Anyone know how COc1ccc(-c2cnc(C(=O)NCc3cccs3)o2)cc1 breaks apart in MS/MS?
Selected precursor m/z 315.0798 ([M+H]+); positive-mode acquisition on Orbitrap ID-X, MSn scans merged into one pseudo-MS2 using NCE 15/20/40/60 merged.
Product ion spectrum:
S, >30%:
97.010 [C5H5S+]
M, 5-30%:
44.979,53.039,146.060 [C9H8NO+],231.077 [C12H11N2O3+]
W, <5%:
68.979,91.054 [C7H7+]
